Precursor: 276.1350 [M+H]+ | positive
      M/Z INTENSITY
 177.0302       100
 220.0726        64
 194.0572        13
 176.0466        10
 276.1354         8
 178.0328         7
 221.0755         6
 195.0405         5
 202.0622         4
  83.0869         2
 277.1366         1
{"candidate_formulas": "C14H17N3O3 (+2.7 ppm), C12H22NO4P (-3.3 ppm), C9H18ClN7O (+5.8 ppm), C14H17F4N (-7.2 ppm), C11H21N3O3S (-9.6 ppm); 17 CHNOPSFCl formulas within 10 ppm", "formula": "C14H17N3O3", "fragments": "220.0726 C10H10N3O3+, 194.0572 C8H8N3O3+, 177.0302 C8H5N2O3+", "smiles": "Cc1oc2nc[nH]c(=O)c2c1C(=O)NC(C)CC1CC1", "name": "N-(1-cyclopropylpropan-2-yl)-6-methyl-4-oxo-3H,4H-furo[2,3-d]pyrimidine-5-carboxamide", "instrument": "Bruker timsTOF Pro 2", "collision_energy": "20 eV", "ccs": "162.2"}
